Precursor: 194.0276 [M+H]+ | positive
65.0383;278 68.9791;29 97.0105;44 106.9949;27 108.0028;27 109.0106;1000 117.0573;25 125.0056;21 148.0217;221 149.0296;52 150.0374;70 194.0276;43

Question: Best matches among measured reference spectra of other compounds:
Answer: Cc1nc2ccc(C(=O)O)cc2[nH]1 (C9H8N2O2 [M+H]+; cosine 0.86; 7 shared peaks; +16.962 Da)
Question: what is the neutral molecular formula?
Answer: C9H7NO2S
Question: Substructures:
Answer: carboxylic acid; benzene ring; thiazole
Question: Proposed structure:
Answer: Cc1nc2ccc(C(=O)O)cc2s1
Question: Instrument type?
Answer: Orbitrap ID-X
Question: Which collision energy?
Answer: NCE 60%
